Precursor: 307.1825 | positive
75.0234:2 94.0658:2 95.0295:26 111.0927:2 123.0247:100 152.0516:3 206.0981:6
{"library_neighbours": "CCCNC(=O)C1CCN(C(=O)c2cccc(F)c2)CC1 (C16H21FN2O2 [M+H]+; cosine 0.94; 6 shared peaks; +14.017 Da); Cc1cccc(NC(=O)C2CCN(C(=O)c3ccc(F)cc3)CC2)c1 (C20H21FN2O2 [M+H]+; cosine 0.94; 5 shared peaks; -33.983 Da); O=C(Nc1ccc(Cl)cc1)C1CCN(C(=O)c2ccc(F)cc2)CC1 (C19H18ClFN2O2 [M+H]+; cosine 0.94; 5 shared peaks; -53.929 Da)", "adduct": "[M+H]+", "formula": "C17H23FN2O2", "fragments": "206.0981 C12H13FNO+, 152.0516 C8H7FNO+, 123.0247 C7H4FO+, 95.0295 C6H4F+", "smiles": "CC(C)CNC(=O)C1CCN(C(=O)c2cccc(F)c2)CC1", "instrument": "Bruker timsTOF Pro 2", "collision_energy": "40 eV", "ccs": "174.9"}
